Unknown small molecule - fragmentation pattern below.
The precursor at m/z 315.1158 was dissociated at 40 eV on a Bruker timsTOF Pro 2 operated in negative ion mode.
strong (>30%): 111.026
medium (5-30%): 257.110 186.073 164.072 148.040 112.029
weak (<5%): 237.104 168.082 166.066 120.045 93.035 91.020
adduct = [M-H]-
formula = C17H17FN2O3
smiles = CCNC(=O)c1cccc(NC(=O)COc2ccccc2F)c1
name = N-ethyl-3-[2-(2-fluorophenoxy)acetamido]benzamide
